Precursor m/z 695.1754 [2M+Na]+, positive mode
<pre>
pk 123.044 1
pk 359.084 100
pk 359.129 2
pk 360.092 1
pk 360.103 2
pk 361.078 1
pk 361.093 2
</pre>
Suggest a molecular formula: C16H17FN2O3S
Precursor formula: C32H34F2N4NaO6S2+
Structure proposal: COC(=O)CC(C)NC(=O)c1cnc(Cc2ccc(F)cc2)s1
Instrument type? Bruker timsTOF Pro 2
Collision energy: 60 eV
CCS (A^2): 243.9
